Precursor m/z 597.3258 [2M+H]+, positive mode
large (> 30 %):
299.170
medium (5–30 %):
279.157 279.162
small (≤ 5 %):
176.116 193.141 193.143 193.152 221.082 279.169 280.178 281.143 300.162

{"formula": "C14H20F2N4O", "fragments": "279.162 C14H20FN4O+", "rdbe": "6", "smiles": "CC(F)(F)CC(=O)N1CCCC(c2nnc3n2CCC3)C1", "instrument": "Bruker timsTOF Pro 2", "collision_energy": "20/40/60 eV combined"}
